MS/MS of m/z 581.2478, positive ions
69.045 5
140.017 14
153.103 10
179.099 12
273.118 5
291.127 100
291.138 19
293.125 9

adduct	[2M+H]+
neutral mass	290.1201
formula	C14H18N4OS
smiles	Cc1nc(C)c(C(=O)NCC2CCc3nccn3C2)s1
instrument	Bruker timsTOF Pro 2
collision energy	60 eV
ccs	227.4
